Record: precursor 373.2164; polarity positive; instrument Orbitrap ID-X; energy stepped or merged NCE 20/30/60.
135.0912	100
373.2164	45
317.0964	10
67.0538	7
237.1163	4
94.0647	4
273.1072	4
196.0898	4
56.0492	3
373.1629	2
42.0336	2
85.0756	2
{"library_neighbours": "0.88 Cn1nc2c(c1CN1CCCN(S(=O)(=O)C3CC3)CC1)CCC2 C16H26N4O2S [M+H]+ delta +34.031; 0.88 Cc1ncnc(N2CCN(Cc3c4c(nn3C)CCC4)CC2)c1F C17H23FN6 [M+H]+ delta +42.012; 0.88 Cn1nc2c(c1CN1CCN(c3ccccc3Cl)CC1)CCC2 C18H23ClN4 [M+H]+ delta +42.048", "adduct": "[M+H]+", "formula": "C19H28N6S", "fragments": "237.1163 C11H17N4S+, 196.0898 C9H14N3S+, 135.0912 C8H11N2+, 67.0538 C5H7+, 56.0492 C3H6N+", "smiles": "CSc1nc(C)c(C)c(N2CCN(Cc3c4c(nn3C)CCC4)CC2)n1"}
